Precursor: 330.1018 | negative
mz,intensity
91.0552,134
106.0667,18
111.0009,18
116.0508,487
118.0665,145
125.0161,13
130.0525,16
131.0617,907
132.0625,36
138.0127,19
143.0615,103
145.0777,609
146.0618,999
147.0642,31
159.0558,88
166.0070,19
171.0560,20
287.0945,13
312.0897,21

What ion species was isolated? [M-H]-. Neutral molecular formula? C17H18ClN3O2. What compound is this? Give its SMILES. O=C(CNc1cccc(C)c1C(N)=O)NCc1cccc(Cl)c1. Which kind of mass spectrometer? Bruker timsTOF Pro 2. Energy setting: 40 eV. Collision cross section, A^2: 175.1.
